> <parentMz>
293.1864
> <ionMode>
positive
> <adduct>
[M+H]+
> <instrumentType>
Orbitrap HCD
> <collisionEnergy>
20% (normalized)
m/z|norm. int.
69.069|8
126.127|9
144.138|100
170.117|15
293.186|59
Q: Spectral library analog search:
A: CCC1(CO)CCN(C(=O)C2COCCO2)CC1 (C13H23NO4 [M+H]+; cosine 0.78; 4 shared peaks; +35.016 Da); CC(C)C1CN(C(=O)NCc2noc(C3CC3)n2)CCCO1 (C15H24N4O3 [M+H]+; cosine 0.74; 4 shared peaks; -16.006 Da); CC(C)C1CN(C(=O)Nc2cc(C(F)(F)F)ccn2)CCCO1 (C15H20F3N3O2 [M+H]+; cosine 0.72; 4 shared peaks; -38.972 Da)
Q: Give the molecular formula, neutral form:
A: C16H24N2O3
Q: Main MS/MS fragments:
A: 170.117 C9H16NO2+, 144.138 C8H18NO+, 126.127 C8H16N+, 69.069 C5H9+
Q: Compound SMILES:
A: CCC1(CO)CCN(C(=O)Nc2cccc(OC)c2)CC1
